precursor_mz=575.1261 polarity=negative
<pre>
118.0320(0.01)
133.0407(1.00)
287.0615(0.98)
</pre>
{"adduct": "[2M-H]-", "formula": "C13H12N4O2S", "fragments": "133.0407 C7H5N2O-", "smiles": "CC(=O)Nc1nc(Cn2ccc(C)c(C#N)c2=O)cs1", "instrument": "Bruker timsTOF Pro 2", "collision_energy": "20/40/60 eV combined", "ccs": "217.0"}
